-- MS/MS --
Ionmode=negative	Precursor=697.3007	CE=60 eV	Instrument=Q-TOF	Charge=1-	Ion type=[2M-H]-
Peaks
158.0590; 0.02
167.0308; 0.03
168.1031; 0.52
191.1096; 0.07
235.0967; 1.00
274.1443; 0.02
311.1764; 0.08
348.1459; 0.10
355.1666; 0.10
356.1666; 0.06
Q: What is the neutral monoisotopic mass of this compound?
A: 349.1525
Q: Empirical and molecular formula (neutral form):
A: C18H23NO6
Q: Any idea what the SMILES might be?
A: COc1cc(C(=O)N2CCOCC2C(=O)O)ccc1OC1CCCC1
